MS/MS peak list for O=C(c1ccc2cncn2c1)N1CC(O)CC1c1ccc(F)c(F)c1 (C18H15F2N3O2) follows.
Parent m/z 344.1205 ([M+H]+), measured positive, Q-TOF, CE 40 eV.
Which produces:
- LARGE [over 30%]: 92.050	119.061	147.056	198.074 [C10H10F2NO+]	204.078 [C10H10N3O2+]	344.121 [C18H16F2N3O2+]
- MEDIUM [5 to 30%]: 106.066	117.045	118.053	119.037	120.046	149.072	159.056	177.067	179.055 [C10H7F2N+]	180.063 [C10H8F2N+]	204.062	230.079	271.105	317.111
